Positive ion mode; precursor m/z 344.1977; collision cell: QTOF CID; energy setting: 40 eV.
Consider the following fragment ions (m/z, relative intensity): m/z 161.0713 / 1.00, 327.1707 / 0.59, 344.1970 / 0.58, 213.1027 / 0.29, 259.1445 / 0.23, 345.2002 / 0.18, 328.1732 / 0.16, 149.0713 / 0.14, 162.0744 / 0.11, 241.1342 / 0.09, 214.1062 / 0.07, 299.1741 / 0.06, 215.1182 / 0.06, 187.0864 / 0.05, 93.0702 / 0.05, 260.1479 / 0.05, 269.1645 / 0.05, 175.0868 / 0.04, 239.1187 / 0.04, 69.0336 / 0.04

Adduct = [M+H]+
Formula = C19H25N3O3
Groups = amide; aniline nitrogen; benzene ring; piperidine
Smiles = Cc1cccc2nc(N3CCC(CC4OCCC4C(N)=O)CC3)oc12
